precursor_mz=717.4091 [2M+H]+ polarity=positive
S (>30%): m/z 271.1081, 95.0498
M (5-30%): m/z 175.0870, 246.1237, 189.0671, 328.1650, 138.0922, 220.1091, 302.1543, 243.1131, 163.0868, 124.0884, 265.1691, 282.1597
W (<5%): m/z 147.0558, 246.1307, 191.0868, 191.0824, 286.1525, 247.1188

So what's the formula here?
C19H26N4O3
Top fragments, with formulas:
328.1650 C18H22N3O3+; 246.1237 C13H16N3O2+; 243.1131 C14H15N2O2+; 220.1091 C11H14N3O2+; 189.0671 C10H9N2O2+; 175.0870 C10H11N2O+; 138.0922 C8H12NO+; 95.0498 C6H7O+
double_bond_equivalents:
9
Which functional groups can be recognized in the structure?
amide, lactam, furan, pyrazole
What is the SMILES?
CCN(Cc1occc1C)C(=O)C1CCC(=O)N(C)C1c1ccnn1C
MS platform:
Bruker timsTOF Pro 2
Energy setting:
60 eV
Collision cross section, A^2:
276.2
